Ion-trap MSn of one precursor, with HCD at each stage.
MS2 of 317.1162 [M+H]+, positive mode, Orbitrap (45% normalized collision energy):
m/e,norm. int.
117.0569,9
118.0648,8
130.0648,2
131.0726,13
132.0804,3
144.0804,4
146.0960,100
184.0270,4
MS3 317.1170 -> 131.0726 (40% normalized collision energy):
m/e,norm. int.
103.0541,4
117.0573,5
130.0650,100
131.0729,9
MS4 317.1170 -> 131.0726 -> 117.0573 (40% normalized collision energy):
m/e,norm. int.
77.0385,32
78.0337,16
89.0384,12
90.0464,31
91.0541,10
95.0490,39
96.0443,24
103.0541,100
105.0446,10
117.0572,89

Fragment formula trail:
C16H18ClN4O+ -(C7H9ClN3O)-> C9H9N+ -(CH2)-> C8H7N+
Formula: C16H17ClN4O
Smiles: n1cc(C(N)=O)cc(Cl)c1N1CCC(c2ccccn2)CC1
